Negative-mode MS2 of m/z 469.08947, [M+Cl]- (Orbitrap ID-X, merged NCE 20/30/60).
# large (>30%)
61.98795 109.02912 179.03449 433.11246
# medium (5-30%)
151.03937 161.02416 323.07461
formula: C21H22O10
rdbe: 11
name: Robustaside D
smiles: O=C1C=CC(O)(C=CC(=O)OCC2OC(Oc3ccc(O)cc3)C(O)C(O)C2O)C=C1
main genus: Grevillea
